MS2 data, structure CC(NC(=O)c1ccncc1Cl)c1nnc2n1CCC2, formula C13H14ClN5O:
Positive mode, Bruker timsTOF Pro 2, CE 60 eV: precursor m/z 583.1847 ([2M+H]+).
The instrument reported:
108.0560:4 110.0714:26 136.0873:100 137.0850:3 139.9914:20 179.0918:3 183.0306:5 213.0762:3 221.0582:3 249.0543:20 292.0966:46
